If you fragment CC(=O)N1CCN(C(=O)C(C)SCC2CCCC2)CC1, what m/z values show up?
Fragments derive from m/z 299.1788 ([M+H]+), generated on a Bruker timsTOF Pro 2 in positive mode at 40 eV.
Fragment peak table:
75.027,151 C3H7S+;79.055,94;81.071,307 C6H9+;83.087,391 C6H11+;85.076,25 C4H9N2+;86.061,227 C4H8NO+;87.092,999 C4H11N2+;112.077,151 C6H10NO+;113.108,26 C6H13N2+;129.103,559 C6H13N2O+;141.103,22 C7H13N2O+;143.089,112 C8H15S+;157.080,24 C7H13N2S+;175.090,63 C7H15N2OS+
Collision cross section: 173.3
